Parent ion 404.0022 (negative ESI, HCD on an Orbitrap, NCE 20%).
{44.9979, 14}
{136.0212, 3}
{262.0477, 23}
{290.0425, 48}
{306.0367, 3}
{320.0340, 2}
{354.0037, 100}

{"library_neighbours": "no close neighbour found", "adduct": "[M-H]-", "formula": "C16H8F5NO4S", "class": "Organic oxygen compounds > Organooxygen compounds > Ethers", "name": "HIF-2alpha-IN-1", "smiles": "N#Cc1cc(F)cc(Oc2ccc3c(c2C(F)F)C(O)C(F)(F)S3(=O)=O)c1"}
